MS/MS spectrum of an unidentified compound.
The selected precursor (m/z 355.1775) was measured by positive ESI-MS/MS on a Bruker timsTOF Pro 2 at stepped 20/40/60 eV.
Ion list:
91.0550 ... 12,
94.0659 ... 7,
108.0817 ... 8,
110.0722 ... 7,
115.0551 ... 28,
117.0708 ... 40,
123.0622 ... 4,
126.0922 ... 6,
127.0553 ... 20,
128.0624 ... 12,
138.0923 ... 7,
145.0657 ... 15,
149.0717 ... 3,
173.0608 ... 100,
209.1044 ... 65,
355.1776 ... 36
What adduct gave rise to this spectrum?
[M+H]+
Molecular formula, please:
C19H22N4O3
Resolved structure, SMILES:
CCc1c(C(=O)N2CC(OC)C(c3cn(C)nn3)C2)oc2ccccc12
